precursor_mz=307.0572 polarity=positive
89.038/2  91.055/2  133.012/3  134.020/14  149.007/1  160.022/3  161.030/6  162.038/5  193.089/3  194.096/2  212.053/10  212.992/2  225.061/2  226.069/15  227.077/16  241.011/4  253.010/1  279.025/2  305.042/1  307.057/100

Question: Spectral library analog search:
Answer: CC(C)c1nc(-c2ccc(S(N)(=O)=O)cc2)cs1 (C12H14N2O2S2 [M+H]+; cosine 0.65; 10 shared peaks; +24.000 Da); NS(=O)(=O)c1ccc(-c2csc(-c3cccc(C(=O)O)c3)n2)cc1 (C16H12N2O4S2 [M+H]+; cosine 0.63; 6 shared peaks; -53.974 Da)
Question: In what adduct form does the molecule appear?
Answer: [M+H-NH3]+
Question: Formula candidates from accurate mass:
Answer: C14H17N3O2S2 (+0.8 ppm), C12H16F3N3S2 (+8.4 ppm), C17H10F5N (+9.7 ppm); 74 CHNOPSFCl formulas within 10 ppm
Question: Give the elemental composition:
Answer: C14H17N3O2S2
Question: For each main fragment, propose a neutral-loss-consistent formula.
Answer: 227.077 C14H13NS+, 226.069 C14H12NS+, 212.053 C13H10NS+, 161.030 C9H7NS+, 134.020 C8H6S+
Question: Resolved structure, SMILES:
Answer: NC1(c2nc(-c3ccc(S(N)(=O)=O)cc3)cs2)CCCC1
Question: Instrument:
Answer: Bruker timsTOF Pro 2
Question: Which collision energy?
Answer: 20/40/60 eV combined
Question: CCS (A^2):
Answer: 180.7
